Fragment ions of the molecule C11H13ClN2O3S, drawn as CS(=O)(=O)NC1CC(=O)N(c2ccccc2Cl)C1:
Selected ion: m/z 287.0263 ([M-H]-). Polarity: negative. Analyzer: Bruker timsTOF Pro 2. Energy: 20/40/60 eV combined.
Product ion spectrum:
(63.962, 24)|(78.972, 6)|(78.986, 11)|(93.997, 60)|(126.012, 11)|(245.017, 15)|(287.026, 100)
